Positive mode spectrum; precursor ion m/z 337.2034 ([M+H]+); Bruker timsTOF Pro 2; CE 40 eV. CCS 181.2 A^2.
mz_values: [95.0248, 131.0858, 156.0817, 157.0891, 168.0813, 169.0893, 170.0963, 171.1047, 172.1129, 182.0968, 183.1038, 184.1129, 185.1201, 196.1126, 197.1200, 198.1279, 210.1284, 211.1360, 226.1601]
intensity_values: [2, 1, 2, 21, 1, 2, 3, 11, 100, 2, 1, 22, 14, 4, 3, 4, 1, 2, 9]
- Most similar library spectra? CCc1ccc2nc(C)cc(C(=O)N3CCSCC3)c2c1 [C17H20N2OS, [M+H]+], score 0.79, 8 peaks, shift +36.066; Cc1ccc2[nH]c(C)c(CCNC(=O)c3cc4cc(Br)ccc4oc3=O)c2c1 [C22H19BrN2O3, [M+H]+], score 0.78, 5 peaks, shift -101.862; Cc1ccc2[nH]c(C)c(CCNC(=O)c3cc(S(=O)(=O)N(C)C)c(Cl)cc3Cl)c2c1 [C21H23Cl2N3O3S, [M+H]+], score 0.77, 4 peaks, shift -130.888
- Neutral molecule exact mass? 336.1950
- Formula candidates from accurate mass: C18H29N2O2P (-1.6 ppm), C10H25FN10S (-2.1 ppm), C20H24N4O (+3.3 ppm); 24 CHNOPSFCl formulas within 10 ppm
- Formula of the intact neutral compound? C20H24N4O
- Functional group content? amide, benzene ring, indole, pyrazole
- Resolved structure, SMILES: C(Cc1cn(C)c2cc(C)ccc12)NC(=O)c1ccnn1C1CCC1
